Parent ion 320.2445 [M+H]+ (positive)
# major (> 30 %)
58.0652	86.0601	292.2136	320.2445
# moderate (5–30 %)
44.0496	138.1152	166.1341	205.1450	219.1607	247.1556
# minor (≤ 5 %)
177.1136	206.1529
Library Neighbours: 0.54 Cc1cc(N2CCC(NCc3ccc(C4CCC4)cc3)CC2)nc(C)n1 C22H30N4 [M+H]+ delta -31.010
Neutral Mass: 319.2372
Formula: C17H29N5O
Fragments: 292.2136 C15H26N5O+; 86.0601 C4H8NO+; 58.0652 C3H8N+
Groups: amide, piperidine
Smiles: CC1CC(C)CN(c2nnc(C3CCC3)n2CC(=O)N(C)C)C1
Instrument: Orbitrap ID-X, MSn scans merged into one pseudo-MS2
Collision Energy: merged NCE 20/40/45/60
